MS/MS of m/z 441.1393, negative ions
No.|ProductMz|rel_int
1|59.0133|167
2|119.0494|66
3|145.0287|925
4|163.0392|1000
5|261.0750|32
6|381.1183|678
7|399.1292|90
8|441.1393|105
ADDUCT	[M-H]-
NEUTRAL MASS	442.1475
FORMULA	C20H26O11
CLASS	Glycerolipids
NP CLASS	Shikimates and Phenylpropanoids / Phenylpropanoids (C6-C3)
SMILES	CC(=O)OCC(COC(=O)C=Cc1ccc(O)cc1)OC1OC(CO)C(O)C(O)C1O
NAME	Regaloside B
INSTRUMENT	Orbitrap ID-X
COLLISION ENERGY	30% (normalized)
